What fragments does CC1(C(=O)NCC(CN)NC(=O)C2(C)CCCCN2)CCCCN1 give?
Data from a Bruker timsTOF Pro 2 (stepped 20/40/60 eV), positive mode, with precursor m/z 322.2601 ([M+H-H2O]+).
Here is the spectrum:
70.065 55, 80.050 37, 98.097 1000, 128.081 86, 225.171 712, 322.264 177
Ion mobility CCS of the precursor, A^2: 181.1
